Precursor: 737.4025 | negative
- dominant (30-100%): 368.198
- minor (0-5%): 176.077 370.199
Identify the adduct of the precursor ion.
[2M-H]-
Which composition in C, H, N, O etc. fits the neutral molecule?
C21H27N3O3
Which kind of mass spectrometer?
Bruker timsTOF Pro 2
Energy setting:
20 eV
Collision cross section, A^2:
268.5
